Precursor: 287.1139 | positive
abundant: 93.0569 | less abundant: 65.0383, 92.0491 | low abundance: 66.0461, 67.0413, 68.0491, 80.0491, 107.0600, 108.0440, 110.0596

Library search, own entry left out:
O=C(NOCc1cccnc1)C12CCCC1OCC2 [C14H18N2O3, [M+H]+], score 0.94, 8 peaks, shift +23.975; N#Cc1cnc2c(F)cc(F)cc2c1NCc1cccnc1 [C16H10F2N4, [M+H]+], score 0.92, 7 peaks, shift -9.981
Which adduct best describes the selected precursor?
[M+H]+
Formulas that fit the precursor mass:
C14H14N4O3 (+0.1 ppm), C11H18ClF3N2O (+2.3 ppm), C8H15N8O2P (+3.7 ppm); 17 CHNOPSFCl formulas within 5 ppm
Neutral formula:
C14H14N4O3
Annotated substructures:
amide; pyridine; pyrimidine
Q: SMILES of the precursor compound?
O=C(NOCc1cccnc1)c1cc(=O)[nH]c(C2CC2)n1
Instrument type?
Orbitrap ID-X
Collision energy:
60% (normalized)
